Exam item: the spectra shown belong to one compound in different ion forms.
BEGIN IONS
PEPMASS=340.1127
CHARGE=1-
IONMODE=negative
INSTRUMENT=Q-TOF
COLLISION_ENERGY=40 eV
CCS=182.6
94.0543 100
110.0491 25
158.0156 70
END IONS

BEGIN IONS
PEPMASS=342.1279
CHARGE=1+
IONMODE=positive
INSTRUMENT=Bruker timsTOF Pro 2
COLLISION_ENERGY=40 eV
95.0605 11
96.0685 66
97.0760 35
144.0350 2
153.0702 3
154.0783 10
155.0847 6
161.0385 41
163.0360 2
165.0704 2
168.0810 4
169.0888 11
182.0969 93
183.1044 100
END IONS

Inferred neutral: 341.1200 from 340.1127 as [M-H]-; 341.1206 from 342.1279 as [M+H]+
{"formula": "C18H19N3O2S", "fragments": "from the [M-H]- precursor, 158.0156 C5H6N2O2S-; 94.0543 C5H6N2-", "smiles": "c1ccccc1-c1ccc(N(C)S(=O)(=O)c2c(C)n[nH]c2C)cc1"}
